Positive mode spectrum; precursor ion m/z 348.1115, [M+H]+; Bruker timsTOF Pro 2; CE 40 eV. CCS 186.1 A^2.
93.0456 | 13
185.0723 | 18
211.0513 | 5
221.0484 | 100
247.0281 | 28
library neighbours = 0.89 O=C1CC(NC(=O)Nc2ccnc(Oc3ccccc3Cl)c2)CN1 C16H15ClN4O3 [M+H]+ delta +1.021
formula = C17H18ClN3O3
precursor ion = C17H19ClN3O3+
fragments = 247.0281 C12H8ClN2O2+; 221.0484 C11H10ClN2O+
name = 1-[2-(2-chlorophenoxy)pyridin-4-yl]-3-[(1r,3r)-3-(hydroxymethyl)cyclobutyl]urea
smiles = O=C(Nc1ccnc(Oc2ccccc2Cl)c1)NC1CC(CO)C1
